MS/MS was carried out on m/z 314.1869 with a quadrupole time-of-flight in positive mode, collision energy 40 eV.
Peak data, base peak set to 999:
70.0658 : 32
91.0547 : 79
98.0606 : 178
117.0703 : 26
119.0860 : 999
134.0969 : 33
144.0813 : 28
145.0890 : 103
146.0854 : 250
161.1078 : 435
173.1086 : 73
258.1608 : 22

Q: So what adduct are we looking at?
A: [M+H]+
Q: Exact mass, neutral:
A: 313.1790
Q: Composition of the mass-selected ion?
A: C18H24N3O2+
Q: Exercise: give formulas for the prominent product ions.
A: 161.1078 C10H13N2+; 146.0854 C9H10N2+; 119.0860 C9H11+
Q: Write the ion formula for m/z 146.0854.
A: C9H10N2+
Q: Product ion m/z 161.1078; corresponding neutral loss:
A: C8H11NO2
Q: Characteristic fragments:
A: 91.0547 = benzyl/tropylium, 70.0658 = pyrrolinium (proline/pyrrolidine immonium)
Q: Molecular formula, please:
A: C18H23N3O2
Q: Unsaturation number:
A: 9
Q: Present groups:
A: amide, benzene ring, pyrrolidine
Q: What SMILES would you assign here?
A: CCC(=O)N1CCC(c2nc(Cc3cc(C)cc(C)c3)no2)C1
